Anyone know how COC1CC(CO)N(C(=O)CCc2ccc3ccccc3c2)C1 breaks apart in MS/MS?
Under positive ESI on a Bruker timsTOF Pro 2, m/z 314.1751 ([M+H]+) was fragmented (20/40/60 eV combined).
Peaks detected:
82.065(21)
100.076(18)
114.092(30)
115.055(15)
132.102(100)
141.070(88)
296.165(12)
314.176(50)
